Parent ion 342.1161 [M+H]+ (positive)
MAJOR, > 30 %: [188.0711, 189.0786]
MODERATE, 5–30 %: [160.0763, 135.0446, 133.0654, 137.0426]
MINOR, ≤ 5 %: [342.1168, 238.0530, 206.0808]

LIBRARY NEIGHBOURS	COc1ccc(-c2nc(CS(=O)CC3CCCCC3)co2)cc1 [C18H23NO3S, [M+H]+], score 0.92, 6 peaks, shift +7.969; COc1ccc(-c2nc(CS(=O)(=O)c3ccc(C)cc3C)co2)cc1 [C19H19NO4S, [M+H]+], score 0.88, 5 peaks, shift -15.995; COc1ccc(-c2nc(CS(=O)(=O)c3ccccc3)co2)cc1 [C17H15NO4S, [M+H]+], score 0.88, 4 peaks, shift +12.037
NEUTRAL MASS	341.1086
FORMULA	C19H19NO3S
PRECURSOR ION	C19H20NO3S+
RDBE	11
SMILES	COc1ccc(-c2nc(CS(=O)CCc3ccccc3)co2)cc1
INSTRUMENT	Bruker timsTOF Pro 2
COLLISION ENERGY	20 eV
CCS	179.7
